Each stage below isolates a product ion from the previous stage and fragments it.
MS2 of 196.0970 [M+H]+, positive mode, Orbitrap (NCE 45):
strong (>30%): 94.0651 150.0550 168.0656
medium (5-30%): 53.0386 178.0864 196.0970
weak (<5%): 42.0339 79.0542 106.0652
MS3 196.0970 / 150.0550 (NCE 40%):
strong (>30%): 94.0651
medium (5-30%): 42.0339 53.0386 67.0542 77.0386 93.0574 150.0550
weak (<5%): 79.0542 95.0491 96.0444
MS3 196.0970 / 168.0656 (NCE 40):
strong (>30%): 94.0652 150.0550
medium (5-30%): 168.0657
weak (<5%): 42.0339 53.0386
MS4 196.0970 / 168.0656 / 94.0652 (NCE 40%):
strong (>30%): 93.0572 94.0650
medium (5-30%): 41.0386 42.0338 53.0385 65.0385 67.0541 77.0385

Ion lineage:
C10H14NO3+, minus C2H6O gives C8H8NO2+
C10H14NO3+, minus C2H4 gives C8H10NO3+, minus C2H2O3 gives C6H8N+
1. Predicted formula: C10H13NO3
2. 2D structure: CCn1c(C)cc(C)c(C(=O)O)c1=O
